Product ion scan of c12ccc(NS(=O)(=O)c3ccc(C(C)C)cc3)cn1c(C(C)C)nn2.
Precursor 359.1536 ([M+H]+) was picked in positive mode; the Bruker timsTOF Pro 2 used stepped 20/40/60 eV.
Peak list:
strong (>30%): 359.154 176.106 148.075
medium (5-30%): 161.083 119.086 91.055 80.038
weak (<5%): 175.098 121.064 108.056
Ion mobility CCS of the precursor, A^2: 190.8
